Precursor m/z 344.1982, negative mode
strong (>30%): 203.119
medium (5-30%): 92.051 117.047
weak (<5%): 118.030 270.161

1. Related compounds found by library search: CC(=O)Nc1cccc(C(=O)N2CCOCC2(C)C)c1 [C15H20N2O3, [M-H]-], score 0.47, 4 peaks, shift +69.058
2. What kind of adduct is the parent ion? [M-H]-
3. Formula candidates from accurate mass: C10H29FN7O3P (+0.4 ppm), C19H27N3O3 (+0.7 ppm), C18H32ClNO3 (-4.6 ppm), C13H29F2N3O5 (-5.9 ppm), C16H31N3O3S (-9.1 ppm); 27 CHNOPSFCl formulas within 10 ppm
4. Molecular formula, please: C19H27N3O3
5. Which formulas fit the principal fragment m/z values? 270.161 C16H20N3O-, 203.119 C12H15N2O-, 118.030 C7H4NO-, 117.047 C7H5N2-, 92.051 C6H6N-
6. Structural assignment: O=C(CN1CCC(O)CC1)Nc1ccccc1C(=O)NC1CCCC1
7. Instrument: Bruker timsTOF Pro 2
8. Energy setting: 40 eV
9. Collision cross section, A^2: 192.4
